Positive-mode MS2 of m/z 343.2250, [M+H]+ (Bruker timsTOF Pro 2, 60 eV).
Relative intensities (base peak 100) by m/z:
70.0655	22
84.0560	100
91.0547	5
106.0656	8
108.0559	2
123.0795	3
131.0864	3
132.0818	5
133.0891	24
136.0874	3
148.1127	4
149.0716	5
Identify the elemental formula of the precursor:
C18H27N6O+
Which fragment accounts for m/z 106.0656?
C7H8N+
Hallmark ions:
91.0547 = benzyl/tropylium, 70.0655 = pyrrolinium (proline/pyrrolidine immonium)
Which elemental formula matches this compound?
C18H26N6O
Total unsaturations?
9
Substructures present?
aniline nitrogen; urea; benzene ring; pyrrolidine
Proposed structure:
CC(C)Nc1cccc(CNC(=O)N2CCCC2c2nncn2C)c1
